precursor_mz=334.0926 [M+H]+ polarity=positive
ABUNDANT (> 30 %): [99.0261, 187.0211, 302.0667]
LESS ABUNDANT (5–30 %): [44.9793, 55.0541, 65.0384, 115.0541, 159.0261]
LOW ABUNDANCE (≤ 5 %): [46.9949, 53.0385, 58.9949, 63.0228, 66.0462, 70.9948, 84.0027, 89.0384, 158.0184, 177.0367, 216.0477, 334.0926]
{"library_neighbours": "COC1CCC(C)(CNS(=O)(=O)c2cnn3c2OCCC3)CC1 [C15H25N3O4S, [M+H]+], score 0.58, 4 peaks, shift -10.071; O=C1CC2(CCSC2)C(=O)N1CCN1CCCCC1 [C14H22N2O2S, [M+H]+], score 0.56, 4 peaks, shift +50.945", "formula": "C17H19NO2S2", "fragments": "302.0667 C16H16NOS2+, 187.0211 C11H7OS+, 99.0261 C5H7S+, 65.0384 C5H5+, 44.9793 CHS+", "smiles": "COC1(CNC(=O)c2ccc(-c3ccsc3)cc2)CCSC1", "instrument": "Orbitrap ID-X, MSn scans merged into one pseudo-MS2", "collision_energy": "merged NCE 15/20/40/60"}
